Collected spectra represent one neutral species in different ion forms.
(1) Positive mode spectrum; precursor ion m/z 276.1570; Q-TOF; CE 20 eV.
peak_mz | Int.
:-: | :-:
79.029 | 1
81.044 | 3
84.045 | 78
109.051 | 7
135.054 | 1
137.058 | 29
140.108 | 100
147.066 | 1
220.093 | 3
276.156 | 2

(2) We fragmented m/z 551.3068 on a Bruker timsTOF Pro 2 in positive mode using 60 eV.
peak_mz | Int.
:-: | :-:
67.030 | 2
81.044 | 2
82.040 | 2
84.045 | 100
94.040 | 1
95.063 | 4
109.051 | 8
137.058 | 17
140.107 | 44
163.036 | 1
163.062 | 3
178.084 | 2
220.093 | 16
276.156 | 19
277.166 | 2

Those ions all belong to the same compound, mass 275.1497 from 276.1570 as [M+H]+; 275.1498 from 551.3068 as [2M+H]+.
Formula: C12H17N7O
Fragments: from the [2M+H]+ precursor, 276.156 C12H18N7O+; 220.093 C8H10N7O+; 140.107 C8H14NO+; 137.058 C4H5N6+; 84.045 C4H6NO+
Smiles: CC(C)(C)N1CC(Nc2ccc3nnnn3n2)CC1=O
